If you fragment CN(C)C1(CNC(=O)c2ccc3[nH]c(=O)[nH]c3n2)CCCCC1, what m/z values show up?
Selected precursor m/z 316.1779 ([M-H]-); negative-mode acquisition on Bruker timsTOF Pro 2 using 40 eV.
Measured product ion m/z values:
#mass/charge,Abund,ion
316.1783,86,C16H22N5O2-
271.1214,13,C14H15N4O2-
190.0491,34,C8H6N4O2-
189.0418,41,C8H5N4O2-
161.0252,12,
147.0440,70,
134.0360,89,C6H4N3O-
133.0282,100,
Ion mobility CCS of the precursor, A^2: 185.5
